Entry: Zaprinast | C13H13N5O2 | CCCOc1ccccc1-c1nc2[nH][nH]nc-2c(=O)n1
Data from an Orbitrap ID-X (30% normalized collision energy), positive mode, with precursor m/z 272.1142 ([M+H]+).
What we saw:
tall, over 30%: 202.0615,230.0679
medium, 5 to 30%: 120.0443,157.0397,159.0555,272.1151
short, up to 5%: 41.0386,43.0542,148.0394,174.0662
